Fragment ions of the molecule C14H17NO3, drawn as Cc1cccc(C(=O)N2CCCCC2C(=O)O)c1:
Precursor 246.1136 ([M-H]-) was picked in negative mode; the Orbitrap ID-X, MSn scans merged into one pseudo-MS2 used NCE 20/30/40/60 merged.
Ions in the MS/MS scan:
Product m/z  abundance
91.055  10
110.061  17
184.076  5
198.092  22
200.108  44
202.087  8
202.123  14
246.113  100
